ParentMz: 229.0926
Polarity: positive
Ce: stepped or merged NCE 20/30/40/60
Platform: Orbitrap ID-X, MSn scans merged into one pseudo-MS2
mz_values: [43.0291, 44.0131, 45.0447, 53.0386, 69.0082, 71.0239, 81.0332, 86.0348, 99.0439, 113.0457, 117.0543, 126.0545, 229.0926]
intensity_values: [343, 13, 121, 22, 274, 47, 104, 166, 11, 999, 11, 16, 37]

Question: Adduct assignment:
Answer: [M+H]+
Question: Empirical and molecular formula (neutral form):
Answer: C8H12N4O4
Question: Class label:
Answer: Triazinones
Question: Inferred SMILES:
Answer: Nc1ncn(C2CC(O)C(CO)O2)c(=O)n1
Question: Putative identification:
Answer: Decitabine
